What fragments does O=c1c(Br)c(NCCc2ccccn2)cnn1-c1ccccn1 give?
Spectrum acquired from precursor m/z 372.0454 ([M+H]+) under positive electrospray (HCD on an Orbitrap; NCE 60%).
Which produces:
mass=78.0335;height=136 [C5H4N+] mass=94.0523;height=75 mass=95.0601;height=100 mass=96.0441;height=944 mass=104.0491;height=85 [C7H6N+] mass=105.0444;height=67 mass=106.0648;height=999 [C7H8N+] mass=121.0394;height=643 mass=145.0758;height=96 mass=157.9471;height=82 mass=199.0614;height=233 [C10H7N4O+] mass=278.9878;height=159 [C10H8BrN4O+]
